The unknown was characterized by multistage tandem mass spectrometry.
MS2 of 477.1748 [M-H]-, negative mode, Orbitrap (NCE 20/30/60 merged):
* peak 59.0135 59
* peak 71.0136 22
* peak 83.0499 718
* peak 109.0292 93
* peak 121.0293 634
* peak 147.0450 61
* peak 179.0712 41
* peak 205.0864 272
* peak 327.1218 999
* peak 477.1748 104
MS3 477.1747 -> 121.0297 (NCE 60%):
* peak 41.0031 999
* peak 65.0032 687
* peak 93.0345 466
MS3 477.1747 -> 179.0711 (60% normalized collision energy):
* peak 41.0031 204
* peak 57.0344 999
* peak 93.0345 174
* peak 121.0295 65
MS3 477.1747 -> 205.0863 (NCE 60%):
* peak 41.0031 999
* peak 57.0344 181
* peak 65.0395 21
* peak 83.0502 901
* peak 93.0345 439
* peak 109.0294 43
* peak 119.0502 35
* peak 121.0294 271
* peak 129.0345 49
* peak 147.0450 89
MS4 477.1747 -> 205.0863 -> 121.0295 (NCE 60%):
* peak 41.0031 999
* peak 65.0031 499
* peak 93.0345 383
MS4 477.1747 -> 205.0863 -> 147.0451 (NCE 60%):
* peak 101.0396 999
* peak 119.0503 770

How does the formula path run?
C24H29O10- -(C17H24O8)-> C7H5O2-
C24H29O10- -(C14H18O7)-> C10H11O3-
C24H29O10- -(C12H16O7)-> C12H13O3- -(C5H8O)-> C7H5O2-
C24H29O10- -(C12H16O7)-> C12H13O3- -(C3H6O)-> C9H7O2-
Anyone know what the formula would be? C24H30O10. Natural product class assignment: Shikimates and Phenylpropanoids; Diarylheptanoids. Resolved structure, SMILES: O=C(CCc1ccc(O)c(O)c1)CC(CCc1ccc(O)c(O)c1)OC1OCC(O)C(O)C1O. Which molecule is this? Oregonin. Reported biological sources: Alnus hirsuta, Alnus japonica, Alnus serrulatoides and others.
